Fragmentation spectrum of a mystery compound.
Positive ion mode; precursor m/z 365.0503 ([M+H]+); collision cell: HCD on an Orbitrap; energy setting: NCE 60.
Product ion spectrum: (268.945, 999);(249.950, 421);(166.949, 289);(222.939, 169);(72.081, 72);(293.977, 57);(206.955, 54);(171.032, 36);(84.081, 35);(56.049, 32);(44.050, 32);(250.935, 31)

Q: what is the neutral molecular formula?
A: C16H17BrN2O3
Q: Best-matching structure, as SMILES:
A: CCN1CCN(C(=O)c2cc3cc(Br)ccc3oc2=O)CC1
